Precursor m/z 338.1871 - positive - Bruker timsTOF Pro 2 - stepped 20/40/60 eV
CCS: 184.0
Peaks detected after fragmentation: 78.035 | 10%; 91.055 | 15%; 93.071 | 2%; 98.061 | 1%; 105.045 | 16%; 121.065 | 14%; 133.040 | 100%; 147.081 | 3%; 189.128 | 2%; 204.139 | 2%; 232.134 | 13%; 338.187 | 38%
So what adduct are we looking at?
[M+H]+
Molecular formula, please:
C20H23N3O2
Report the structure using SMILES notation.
COc1ccccc1CC1CCCN(C(=O)c2cc(C#N)cn2C)C1
